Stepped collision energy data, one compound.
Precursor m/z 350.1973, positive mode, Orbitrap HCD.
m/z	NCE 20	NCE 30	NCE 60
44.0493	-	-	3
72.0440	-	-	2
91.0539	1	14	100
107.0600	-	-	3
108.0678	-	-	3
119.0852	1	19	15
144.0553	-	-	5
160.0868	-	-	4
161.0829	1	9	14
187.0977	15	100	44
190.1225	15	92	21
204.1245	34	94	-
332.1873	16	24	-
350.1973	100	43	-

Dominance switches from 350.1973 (C20H24N5O+) to 91.0539 (C7H7+) across the collision energy range.
ADDUCT: [M+H]+
FRAGMENTS: 332.1873 C20H22N5+; 204.1245 C10H14N5+; 190.1225 C12H16NO+; 187.0977 C10H11N4+; 119.0852 C9H11+; 91.0539 C7H7+
FORMULA: C20H23N5O
SMILES: CCC(C(=O)NCCNc1ccc(-n2cccc2)nn1)c1ccccc1
